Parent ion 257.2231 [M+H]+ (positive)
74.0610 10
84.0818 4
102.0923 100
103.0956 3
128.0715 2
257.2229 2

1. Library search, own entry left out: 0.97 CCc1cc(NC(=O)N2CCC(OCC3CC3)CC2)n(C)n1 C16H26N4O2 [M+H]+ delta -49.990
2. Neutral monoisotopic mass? 256.2151
3. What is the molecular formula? C14H28N2O2
4. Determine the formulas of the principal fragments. 102.0923 C5H12NO+; 84.0818 C5H10N+; 74.0610 C3H8NO+
5. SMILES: C(C)CCC(CCC)NC(=O)N1CCCOCC1
6. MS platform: Bruker timsTOF Pro 2
7. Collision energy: 20/40/60 eV combined
8. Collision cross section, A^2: 165.6
